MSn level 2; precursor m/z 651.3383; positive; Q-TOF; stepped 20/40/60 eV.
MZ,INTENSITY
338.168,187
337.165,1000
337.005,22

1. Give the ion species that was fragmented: [2M+Na]+
2. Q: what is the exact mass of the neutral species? 314.1743
3. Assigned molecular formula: C17H22N4O2
4. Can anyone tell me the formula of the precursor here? C34H44N8NaO4+
